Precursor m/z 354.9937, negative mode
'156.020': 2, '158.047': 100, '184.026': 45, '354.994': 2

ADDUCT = [M-H]-
FORMULA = C14H9BrN6O
FRAGMENTS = 184.026 C8H2N5O-; 158.047 C7H4N5-
RDBE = 13
SMILES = N#Cc1ccc(NC(=O)Nc2ccccc2Br)c2n[nH]nc12
INSTRUMENT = Orbitrap ID-X
COLLISION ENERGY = 15% (normalized)
